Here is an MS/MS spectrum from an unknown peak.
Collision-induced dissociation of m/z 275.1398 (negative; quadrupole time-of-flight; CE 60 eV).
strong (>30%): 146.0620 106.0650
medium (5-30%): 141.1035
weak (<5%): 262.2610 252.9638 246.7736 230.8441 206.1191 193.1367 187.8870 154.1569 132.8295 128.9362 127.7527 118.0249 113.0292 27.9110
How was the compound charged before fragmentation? [M-H]-. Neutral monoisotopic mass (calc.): 276.1474. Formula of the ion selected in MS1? C15H19N2O3-. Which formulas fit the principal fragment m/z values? 146.0620 C9H8NO-, 141.1035 C7H13N2O-, 106.0650 C7H8N-. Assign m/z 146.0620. C9H8NO-. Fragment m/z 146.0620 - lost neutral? C6H11NO2. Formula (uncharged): C15H20N2O3. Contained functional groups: carboxylic acid; amide; tertiary amine; benzene ring. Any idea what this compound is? 3-{2-[cyclobutyl(methyl)amino]acetamido}-5-methylbenzoic acid. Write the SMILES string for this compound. C(C(=O)Nc1cc(C)cc(C(=O)O)c1)N(C)C1CCC1.
